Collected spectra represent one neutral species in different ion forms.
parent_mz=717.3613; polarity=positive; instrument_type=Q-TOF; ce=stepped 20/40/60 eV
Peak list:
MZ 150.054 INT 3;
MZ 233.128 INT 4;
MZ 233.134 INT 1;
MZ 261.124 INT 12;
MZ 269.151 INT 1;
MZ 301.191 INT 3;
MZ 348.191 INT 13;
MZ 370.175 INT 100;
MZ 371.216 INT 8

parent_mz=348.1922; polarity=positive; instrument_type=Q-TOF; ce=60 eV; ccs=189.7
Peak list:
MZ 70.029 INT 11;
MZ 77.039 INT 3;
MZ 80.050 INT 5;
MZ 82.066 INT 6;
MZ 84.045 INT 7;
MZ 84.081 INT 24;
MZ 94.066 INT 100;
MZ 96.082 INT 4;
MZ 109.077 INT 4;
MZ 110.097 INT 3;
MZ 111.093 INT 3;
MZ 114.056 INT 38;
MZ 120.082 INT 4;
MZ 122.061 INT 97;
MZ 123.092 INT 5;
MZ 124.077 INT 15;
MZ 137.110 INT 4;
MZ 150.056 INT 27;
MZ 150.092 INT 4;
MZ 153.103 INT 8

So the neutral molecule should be 347.1860 from 717.3613 as [2M+Na]+, 347.1849 from 348.1922 as [M+H]+.
FORMULA: C18H25N3O4
FRAGMENTS: from the [2M+Na]+ precursor, 370.175 C18H25N3NaO4+, 261.124 C14H17N2O3+, 233.128 C13H17N2O2+
SMILES: Cc1nc(C2CC2)oc1C(=O)N1CCCCC1C(=O)N1CCOCC1
